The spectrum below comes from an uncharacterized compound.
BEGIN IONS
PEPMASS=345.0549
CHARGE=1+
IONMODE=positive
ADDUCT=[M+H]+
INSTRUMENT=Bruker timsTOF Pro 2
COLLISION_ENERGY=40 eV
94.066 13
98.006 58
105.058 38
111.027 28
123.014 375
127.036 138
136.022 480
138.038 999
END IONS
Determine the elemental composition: C14H14F2N2O2S2
Assigned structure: O=S(=O)(Cc1c(F)cccc1F)NC(c1nccs1)C1CC1
